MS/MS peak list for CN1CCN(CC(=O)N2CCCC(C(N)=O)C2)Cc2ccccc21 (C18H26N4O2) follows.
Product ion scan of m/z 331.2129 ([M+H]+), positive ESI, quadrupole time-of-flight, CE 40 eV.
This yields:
over 30%: 134.097 [C9H12N+] 146.097 [C10H12N+] 175.124 [C11H15N2+]
5 to 30%: 118.066 [C8H8N+] 131.074 [C9H9N+] 132.081 [C9H10N+] 141.103 [C7H13N2O+] 144.081 [C10H10N+] 160.100 [C10H12N2+] 162.116 [C10H14N2+]
up to 5%: 91.056 [C7H7+] 105.071 [C8H9+] 112.077 [C6H10NO+] 117.058 [C8H7N+] 119.073 [C8H9N+] 120.081 [C8H10N+] 129.103 [C6H13N2O+] 130.066 [C9H8N+] 152.071 [C8H10NO2+]
